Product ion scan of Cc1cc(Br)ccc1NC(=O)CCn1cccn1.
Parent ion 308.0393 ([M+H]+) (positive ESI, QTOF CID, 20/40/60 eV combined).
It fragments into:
69.045 284
90.046 71
106.065 214
107.073 722
123.056 999
132.081 59
133.053 69
133.088 55
142.065 71
143.073 150
160.076 304
183.975 55
185.992 49
221.992 65
240.003 927
308.040 100
Collision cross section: 163.8
